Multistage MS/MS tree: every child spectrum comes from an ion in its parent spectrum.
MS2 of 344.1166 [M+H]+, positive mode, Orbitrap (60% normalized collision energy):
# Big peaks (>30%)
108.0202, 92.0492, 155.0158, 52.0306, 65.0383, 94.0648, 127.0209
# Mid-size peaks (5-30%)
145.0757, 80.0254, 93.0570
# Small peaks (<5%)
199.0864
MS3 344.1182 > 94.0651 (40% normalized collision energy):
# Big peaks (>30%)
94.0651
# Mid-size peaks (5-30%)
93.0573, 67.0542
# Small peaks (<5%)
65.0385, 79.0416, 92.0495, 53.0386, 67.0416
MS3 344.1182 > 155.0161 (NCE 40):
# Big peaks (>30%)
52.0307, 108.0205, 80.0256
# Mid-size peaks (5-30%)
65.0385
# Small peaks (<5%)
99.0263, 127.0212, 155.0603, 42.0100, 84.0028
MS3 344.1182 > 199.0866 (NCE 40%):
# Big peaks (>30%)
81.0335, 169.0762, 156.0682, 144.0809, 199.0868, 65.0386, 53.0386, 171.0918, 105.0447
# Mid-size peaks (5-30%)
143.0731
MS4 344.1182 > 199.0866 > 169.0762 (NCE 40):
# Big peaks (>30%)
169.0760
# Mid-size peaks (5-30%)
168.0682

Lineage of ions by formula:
C16H18N5O2S+ -(C10H10N4O2S)-> C6H8N+
C16H18N5O2S+ -(C9H11N5)-> C7H7O2S+
{"formula": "C16H17N5O2S", "smiles": "CSCc1ccc(C(=O)Nc2nnn(Cc3ccncc3)c2C)o1"}
